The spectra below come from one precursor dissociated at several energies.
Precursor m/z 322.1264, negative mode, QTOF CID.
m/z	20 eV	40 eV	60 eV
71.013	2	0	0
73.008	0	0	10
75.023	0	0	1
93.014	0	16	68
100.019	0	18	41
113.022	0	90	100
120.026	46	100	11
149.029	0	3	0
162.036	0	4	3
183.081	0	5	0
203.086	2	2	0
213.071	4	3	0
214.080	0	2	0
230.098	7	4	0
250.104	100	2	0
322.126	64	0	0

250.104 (C14H14F2NO-) rules the low-energy spectrum, and 113.022 (C6H3F2-) rules the high-energy one.
- Ion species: [M-H]-
- Annotate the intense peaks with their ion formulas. 250.104 C14H14F2NO-; 120.026 C7H3FN-; 113.022 C6H3F2-; 93.014 C6H2F-
- Elemental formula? C17H19F2NO3
- What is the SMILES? O=C(O)CCN(Cc1cccc(F)c1F)C(=O)C1C2CCCC21
